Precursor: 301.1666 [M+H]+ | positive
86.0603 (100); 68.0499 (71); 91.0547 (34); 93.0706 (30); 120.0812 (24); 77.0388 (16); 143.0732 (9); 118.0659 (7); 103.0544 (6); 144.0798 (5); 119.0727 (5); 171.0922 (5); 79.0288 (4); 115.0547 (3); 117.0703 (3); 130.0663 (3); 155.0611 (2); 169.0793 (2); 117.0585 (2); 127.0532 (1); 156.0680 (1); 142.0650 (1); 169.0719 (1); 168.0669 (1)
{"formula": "C16H20N4O2", "diagnostic_ions": "91.0547 = benzyl/tropylium, 77.0388 = phenyl", "smiles": "O=C(NCc1ccc(Cn2cccn2)cc1)C1CC(O)CN1", "name": "4-hydroxy-N-({4-[(1H-pyrazol-1-yl)methyl]phenyl}methyl)pyrrolidine-2-carboxamide", "instrument": "Bruker timsTOF Pro 2", "collision_energy": "60 eV", "ccs": "166.3"}
